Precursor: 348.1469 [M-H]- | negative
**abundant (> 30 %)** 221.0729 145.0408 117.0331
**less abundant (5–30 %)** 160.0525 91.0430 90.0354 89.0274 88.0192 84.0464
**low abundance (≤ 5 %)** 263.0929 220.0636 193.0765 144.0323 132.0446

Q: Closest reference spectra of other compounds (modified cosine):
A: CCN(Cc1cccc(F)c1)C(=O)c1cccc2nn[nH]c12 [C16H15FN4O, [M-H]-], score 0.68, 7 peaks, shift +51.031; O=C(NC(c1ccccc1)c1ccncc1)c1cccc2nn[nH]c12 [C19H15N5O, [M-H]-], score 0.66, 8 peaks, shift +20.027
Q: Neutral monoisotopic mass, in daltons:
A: 349.1539
Q: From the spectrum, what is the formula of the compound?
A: C19H19N5O2
Q: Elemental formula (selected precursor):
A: C19H18N5O2-
Q: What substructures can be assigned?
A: amide; lactam; benzene ring
Q: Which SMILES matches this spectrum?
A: O=C(NC(CN1CCCC1=O)c1ccccc1)c1cccc2nn[nH]c12
Q: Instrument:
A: Bruker timsTOF Pro 2
Q: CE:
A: 60 eV
Q: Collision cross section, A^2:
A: 185.8
